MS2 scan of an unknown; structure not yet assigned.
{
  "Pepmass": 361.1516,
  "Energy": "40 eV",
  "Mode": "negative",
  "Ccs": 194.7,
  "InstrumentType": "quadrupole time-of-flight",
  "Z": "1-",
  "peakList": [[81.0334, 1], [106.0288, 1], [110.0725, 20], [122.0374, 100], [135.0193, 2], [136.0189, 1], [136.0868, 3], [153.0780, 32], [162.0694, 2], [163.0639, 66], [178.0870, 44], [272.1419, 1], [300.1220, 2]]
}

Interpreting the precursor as [M+HCOO]- gives M = 361.1516 - 44.9982, i.e. 316.1534 Da.
Only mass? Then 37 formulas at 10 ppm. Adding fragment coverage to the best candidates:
C16H20N4O3 -0.5 ppm, 100%
C12H16N10O +8.0 ppm, 100%
C14H17FN8 -8.3 ppm, 100%
C12H24N6S2 +9.5 ppm, 100%
On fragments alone C16H20N4O3 and C12H16N10O are a draw. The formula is C16H20N4O3 (-0.5 ppm, RDBE 9).
Fragment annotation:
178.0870 C10H12NO2-, loss of C7H9N3O3
163.0639 C7H7N4O-, loss of C10H14O4
153.0780 C6H9N4O-, loss of C11H12O4
122.0374 C5H4N3O-, loss of C12H17NO4
110.0725 C5H8N3-, loss of C12H13NO5
Portions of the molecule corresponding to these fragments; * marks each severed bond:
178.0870 *NC1COc2c(cccc2OC)C1
163.0639 *C(*)NC(=O)Nc1cnn(CC)c1
153.0780 *NC(=O)Nc1cnn(CC)c1
122.0374 *Cn1cc(NC(*)=O)cn1
The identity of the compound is CCn1cc(NC(=O)NC2COc3c(cccc3OC)C2)cn1, formula C16H20N4O3.
